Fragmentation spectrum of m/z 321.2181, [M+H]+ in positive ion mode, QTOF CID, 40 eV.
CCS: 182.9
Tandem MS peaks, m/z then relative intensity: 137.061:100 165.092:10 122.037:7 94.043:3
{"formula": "C18H28N2O3", "smiles": "CCOc1ccc(CNCC2CN(C3CC3)CCO2)cc1OC"}
